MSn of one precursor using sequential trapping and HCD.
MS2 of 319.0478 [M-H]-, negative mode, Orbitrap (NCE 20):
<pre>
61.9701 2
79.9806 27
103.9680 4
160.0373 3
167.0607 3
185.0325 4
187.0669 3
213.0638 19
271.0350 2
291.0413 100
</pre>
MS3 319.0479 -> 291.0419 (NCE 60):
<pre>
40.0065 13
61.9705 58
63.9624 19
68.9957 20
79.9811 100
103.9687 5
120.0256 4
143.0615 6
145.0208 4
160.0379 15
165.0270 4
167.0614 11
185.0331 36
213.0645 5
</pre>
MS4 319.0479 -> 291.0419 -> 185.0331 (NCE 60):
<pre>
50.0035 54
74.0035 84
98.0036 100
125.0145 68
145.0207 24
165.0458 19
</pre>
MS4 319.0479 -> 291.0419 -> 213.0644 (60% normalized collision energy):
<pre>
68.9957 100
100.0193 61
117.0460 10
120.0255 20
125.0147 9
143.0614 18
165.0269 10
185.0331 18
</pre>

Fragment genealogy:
C11H10F3N4O2S- -(N2)-> C11H10F3N2O2S-
Formula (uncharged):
C11H11F3N4O2S
Please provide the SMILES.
NS(=O)(=O)CCc1cn(-c2ccccc2C(F)(F)F)nn1
